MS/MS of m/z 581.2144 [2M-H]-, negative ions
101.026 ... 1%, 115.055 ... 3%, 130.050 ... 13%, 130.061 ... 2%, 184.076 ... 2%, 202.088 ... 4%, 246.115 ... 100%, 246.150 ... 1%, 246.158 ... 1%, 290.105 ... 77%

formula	C15H17NO5
fragments	290.105 C15H16NO5-; 246.115 C14H16NO3-; 130.050 C5H8NO3-
groups	carboxylic acid, amide, benzene ring
smiles	O=C(NC1CC(C(=O)O)c2ccccc21)C1COCCO1
instrument	Bruker timsTOF Pro 2
collision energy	20/40/60 eV combined
ccs	225.2
